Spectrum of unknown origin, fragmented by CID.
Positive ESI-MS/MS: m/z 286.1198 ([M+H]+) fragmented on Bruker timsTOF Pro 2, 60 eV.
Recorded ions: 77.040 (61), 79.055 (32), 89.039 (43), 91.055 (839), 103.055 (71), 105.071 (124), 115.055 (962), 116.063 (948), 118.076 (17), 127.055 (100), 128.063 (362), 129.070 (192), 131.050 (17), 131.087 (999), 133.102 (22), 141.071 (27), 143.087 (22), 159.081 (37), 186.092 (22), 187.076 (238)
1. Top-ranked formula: C15H15N3O3
2. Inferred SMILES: Cc1cc2oc(C(=O)Nc3nonc3C)c(C)c2cc1C
3. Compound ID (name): 3,5,6-trimethyl-N-(4-methyl-1,2,5-oxadiazol-3-yl)-1-benzofuran-2-carboxamide
